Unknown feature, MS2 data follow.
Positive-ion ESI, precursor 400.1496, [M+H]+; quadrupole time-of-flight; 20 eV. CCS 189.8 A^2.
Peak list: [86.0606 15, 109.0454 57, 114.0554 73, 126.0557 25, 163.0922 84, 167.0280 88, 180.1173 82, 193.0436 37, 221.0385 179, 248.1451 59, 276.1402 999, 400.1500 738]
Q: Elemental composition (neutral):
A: C21H22FN3O2S
Q: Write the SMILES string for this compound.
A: O=C(CCCc1nc(-c2cccs2)no1)N1CCCC1Cc1ccc(F)cc1
